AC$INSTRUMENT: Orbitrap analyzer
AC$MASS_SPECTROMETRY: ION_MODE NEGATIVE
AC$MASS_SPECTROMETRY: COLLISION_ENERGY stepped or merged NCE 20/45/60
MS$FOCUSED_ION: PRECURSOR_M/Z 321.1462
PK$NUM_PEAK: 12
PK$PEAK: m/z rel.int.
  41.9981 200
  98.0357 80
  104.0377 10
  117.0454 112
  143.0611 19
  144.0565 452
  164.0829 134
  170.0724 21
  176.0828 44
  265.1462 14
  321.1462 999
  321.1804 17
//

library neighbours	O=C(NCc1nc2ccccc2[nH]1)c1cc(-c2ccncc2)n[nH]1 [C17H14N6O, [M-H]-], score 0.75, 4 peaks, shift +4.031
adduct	[M-H]-
formula	C17H18N6O
rdbe	12
smiles	O=c1[nH]nc(C2C(C3CC3)CCN2c2ncnc3ccccc23)[nH]1
name	3-[3-cyclopropyl-1-(quinazolin-4-yl)pyrrolidin-2-yl]-4,5-dihydro-1H-1,2,4-triazol-5-one
